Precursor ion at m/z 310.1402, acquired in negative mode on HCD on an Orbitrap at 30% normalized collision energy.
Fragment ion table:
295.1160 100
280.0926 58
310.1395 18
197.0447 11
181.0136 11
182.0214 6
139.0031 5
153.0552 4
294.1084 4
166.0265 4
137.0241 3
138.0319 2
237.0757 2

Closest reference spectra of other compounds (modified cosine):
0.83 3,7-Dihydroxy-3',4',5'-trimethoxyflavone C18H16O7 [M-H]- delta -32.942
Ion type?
[M-H]-
Q: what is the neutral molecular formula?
C14H21N3O5
Key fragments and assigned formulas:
295.1160 C13H17N3O5-, 280.0926 C12H14N3O5-, 197.0447 C9H9O5-
Biosynthetic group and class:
Shikimates and Phenylpropanoids / Phenolic acids (C6-C1) / Simple phenolic acids
Top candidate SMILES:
COc1cc(C(=O)OCCCCN=C(N)N)cc(OC)c1O
Putative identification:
Leonurine
Isolated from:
Leonurus sibiricus
